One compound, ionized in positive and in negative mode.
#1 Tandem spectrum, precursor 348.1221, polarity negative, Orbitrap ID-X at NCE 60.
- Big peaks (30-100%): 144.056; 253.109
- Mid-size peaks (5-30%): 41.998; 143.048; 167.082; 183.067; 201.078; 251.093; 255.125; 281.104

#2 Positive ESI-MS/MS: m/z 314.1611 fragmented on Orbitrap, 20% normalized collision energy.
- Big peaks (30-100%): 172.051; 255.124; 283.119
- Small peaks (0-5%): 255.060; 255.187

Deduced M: 313.1527 from 348.1221 as [M+Cl]-, 313.1538 from 314.1611 as [M+H]+.
formula	C16H19N5O2
fragments	from the [M+H]+ precursor, 283.119 C15H15N4O2+, 255.124 C14H15N4O+, 172.051 C9H6N3O+
smiles	CNC(=O)C1CCCCN1C(=O)c1cccc(-c2ncn[nH]2)c1
